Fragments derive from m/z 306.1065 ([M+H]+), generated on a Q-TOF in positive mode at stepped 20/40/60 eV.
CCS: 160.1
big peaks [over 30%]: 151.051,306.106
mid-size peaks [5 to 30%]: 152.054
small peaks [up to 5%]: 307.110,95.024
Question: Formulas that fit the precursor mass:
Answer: C7H20FN5O3S2 (+0.2 ppm), C12H14F3N3O3 (+1.6 ppm), C16H17FNO2P (+3.7 ppm), C12H20ClN3O2S (+9.0 ppm); 43 CHNOPSFCl formulas within 10 ppm
Question: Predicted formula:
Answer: C12H14F3N3O3
Question: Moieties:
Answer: amide; methoxy; pyrazole; trifluoromethyl
Question: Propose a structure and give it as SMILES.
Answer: COC1(C(F)(F)F)CN(C(=O)c2cc3n(n2)CCCO3)C1
Question: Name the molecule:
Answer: 3-methoxy-1-{5H,6H,7H-pyrazolo[3,2-b][1,3]oxazine-2-carbonyl}-3-(trifluoromethyl)azetidine
